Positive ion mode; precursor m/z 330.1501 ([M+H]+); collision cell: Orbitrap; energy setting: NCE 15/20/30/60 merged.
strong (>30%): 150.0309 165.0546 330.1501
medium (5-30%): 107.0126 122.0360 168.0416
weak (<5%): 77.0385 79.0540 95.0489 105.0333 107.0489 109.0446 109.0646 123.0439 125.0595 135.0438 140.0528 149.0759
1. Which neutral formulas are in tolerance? C19H20FNO3 (+0.3 ppm), C11H24FN3O5S (+2.3 ppm), C14H24ClN5S (-3.9 ppm); 24 CHNOPSFCl formulas within 5 ppm
2. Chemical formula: C19H20FNO3
3. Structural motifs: amide; methoxy; benzene ring; pyrrolidine; aryl fluoride
4. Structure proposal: COc1cccc(OC)c1C(=O)N1CCC(c2cccc(F)c2)C1
